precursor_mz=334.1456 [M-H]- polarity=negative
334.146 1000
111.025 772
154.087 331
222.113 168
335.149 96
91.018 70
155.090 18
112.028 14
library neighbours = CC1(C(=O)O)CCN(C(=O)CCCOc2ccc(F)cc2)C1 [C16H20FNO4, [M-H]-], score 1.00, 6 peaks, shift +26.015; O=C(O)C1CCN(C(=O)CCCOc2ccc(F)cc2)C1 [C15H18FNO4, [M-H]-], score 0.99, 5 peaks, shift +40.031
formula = C18H22FNO4
precursor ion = C18H21FNO4-
fragments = 222.113 C12H16NO3-; 154.087 C8H12NO2-; 111.025 C6H4FO-; 91.018 C6H3O-
smiles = O=C(O)C1CC12CCN(C(=O)CCCOc1cccc(F)c1)CC2
instrument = Bruker timsTOF Pro 2
collision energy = 20/40/60 eV combined
ccs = 193.2
